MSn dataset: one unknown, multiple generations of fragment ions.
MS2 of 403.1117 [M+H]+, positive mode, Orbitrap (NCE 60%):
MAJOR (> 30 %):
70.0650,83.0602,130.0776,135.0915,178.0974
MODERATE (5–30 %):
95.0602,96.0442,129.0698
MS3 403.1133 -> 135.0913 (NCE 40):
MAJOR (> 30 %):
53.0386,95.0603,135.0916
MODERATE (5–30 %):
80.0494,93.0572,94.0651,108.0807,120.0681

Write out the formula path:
C19H24BrN4O+ -(C11H13BrN2O)-> C8H11N2+
- Deduce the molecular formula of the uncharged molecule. C19H23BrN4O
- Annotation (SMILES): Cc1cnn(C2CCN(C(=O)NCC3(c4cccc(Br)c4)CC3)C2)c1
